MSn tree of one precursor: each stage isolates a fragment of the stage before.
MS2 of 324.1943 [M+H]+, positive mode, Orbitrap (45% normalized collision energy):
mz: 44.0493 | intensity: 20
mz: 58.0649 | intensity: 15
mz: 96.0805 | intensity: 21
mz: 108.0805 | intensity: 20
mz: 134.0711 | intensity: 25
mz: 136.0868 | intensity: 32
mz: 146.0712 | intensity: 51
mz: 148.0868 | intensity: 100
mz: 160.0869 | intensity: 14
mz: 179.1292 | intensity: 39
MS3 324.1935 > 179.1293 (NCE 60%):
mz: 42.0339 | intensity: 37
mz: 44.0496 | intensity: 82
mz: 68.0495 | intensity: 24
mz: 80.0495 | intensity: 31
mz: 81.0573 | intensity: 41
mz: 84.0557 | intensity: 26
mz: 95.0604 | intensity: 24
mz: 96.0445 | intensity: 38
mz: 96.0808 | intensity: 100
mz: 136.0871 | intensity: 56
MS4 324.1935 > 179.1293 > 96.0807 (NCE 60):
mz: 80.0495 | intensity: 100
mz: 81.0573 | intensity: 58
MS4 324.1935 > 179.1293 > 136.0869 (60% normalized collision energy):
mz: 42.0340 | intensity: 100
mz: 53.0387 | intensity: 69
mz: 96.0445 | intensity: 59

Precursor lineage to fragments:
C17H22N7+ -(C8H7N3)-> C9H15N4+ -(C3H5N3)-> C6H10N+
C17H22N7+ -(C8H7N3)-> C9H15N4+ -(C2H5N)-> C7H10N3+
FORMULA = C17H21N7
SMILES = Cc1nc(C2CN(C)CC23CN(c2ccc(C#N)c(C)n2)C3)n[nH]1
NAME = 2-methyl-6-[6-methyl-8-(5-methyl-4H-1,2,4-triazol-3-yl)-2,6-diazaspiro[3.4]octan-2-yl]pyridine-3-carbonitrile
